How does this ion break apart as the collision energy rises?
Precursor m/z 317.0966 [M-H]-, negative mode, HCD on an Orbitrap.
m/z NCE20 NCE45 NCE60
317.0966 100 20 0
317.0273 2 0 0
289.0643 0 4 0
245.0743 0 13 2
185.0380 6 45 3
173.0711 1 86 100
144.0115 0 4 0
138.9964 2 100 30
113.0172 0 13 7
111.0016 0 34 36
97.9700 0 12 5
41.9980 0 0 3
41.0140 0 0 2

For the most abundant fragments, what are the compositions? 245.0743 C13H13N2OS-; 185.0380 C7H9N2O2S-; 138.9964 C5H3N2OS-; 113.0172 C4H5N2S-; 111.0016 C4H3N2S-. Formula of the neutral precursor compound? C16H18N2O3S. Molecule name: ethyl 4-methyl-2-[(3-phenylpropanoyl)amino]-1,3-thiazole-5-carboxylate. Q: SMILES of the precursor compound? CCOC(=O)c1sc(NC(=O)CCc2ccccc2)nc1C.
